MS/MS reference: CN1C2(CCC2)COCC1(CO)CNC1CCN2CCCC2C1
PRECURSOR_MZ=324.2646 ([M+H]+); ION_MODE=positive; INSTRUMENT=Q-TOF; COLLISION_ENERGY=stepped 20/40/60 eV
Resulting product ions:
ABUNDANT [30-100%]:
184.134, 324.265
LESS ABUNDANT [5-30%]:
98.097, 124.113, 128.108
LOW ABUNDANCE [0-5%]:
96.081, 100.076, 110.097
Ion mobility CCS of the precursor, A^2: 177.9
